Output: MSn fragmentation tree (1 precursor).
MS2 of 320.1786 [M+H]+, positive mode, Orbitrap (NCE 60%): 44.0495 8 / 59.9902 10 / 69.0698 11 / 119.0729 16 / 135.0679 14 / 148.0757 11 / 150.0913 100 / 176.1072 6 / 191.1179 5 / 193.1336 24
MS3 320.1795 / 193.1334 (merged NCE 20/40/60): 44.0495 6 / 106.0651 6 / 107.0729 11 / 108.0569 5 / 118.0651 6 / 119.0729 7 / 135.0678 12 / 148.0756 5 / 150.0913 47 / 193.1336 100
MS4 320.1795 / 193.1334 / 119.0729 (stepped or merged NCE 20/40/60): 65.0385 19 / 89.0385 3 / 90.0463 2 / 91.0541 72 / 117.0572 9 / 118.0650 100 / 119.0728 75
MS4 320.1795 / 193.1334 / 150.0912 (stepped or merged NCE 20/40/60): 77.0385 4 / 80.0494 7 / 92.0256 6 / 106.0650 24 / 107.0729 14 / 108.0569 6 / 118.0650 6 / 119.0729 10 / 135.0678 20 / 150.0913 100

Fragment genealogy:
C17H26N3OS+, minus C6H9NS gives C11H17N2O+, minus C3H8NO gives C8H9N+
C17H26N3OS+, minus C6H9NS gives C11H17N2O+, minus C2H5N gives C9H12NO+
Question: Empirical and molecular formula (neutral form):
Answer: C17H25N3OS
Question: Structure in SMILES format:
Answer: N1(c2cccc(OC)c2)CCN(C(=S)NC2CCCC2)CC1
